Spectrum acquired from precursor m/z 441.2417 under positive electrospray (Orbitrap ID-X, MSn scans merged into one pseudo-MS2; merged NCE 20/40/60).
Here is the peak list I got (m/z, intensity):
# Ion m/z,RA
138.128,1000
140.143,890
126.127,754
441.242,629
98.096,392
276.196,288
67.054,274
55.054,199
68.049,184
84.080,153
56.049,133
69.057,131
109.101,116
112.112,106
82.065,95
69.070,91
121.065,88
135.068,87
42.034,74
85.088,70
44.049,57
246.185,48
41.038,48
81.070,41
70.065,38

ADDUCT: [M+H]+
FORMULA: C22H36N2O5S
RDBE: 6
CLASS: Organic acids and derivatives > Carboxylic acids and derivatives > Amino acids, peptides, and analogues
SMILES: CCCCS(=O)(=O)NC(Cc1ccc(OCCCCC2CCNCC2)cc1)C(=O)O
NAME: tirofiban
